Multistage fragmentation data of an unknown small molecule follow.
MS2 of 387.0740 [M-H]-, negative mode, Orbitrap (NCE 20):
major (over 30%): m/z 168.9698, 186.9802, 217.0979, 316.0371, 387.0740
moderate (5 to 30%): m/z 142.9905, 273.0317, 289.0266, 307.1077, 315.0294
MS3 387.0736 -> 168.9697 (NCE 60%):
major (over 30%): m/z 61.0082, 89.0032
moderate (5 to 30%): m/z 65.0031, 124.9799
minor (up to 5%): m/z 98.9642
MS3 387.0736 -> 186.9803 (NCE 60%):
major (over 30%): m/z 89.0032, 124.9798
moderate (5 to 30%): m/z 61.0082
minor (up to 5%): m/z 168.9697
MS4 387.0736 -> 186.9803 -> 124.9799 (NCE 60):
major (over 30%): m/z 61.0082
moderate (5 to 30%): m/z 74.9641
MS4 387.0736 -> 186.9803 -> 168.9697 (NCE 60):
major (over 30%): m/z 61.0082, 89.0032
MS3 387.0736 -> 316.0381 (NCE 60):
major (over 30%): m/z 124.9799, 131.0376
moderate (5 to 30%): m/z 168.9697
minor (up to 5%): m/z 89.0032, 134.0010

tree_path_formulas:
C19H16ClN2O5- -(C3H5NO)-> C16H11ClNO4-
Formula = C19H17ClN2O5
Smiles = CCNC(=O)c1noc(-c2cc(Cl)c(O)cc2O)c1-c1ccc(OC)cc1
